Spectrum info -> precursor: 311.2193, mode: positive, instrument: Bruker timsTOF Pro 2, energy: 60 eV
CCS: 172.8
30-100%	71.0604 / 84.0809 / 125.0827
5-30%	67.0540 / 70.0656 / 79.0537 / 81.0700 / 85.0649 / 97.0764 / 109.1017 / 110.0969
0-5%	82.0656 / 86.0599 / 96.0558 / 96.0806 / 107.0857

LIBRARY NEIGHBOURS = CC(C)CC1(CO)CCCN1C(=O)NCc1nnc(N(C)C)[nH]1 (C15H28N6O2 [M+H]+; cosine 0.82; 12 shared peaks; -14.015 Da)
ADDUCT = [M+H]+
FORMULA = C14H26N6O2
FRAGMENTS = 125.0827 C5H9N4+, 110.0969 C7H12N+, 85.0649 C5H9O+, 84.0809 C5H10N+, 81.0700 C6H9+, 79.0537 C6H7+, 71.0604 C3H7N2+, 67.0540 C5H7+
RDBE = 5
GROUPS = alcohol, urea, pyrrolidine
SMILES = CN(C)c1nnc(CNC(=O)N2CCCC2(C)CCCO)[nH]1
